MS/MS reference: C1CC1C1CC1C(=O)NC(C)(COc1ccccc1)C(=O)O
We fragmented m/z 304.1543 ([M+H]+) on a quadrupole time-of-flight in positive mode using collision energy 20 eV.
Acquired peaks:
BEGIN PEAKS
67.0541  2.8
77.0386  2.0
79.0539  14.9
81.0697  100.0
102.0548  3.6
105.0691  2.1
109.0649  42.9
126.0914  5.6
133.0649  6.9
150.0918  74.4
164.1067  2.5
196.0972  34.2
210.1128  22.5
258.1493  4.1
304.1545  32.9
END PEAKS
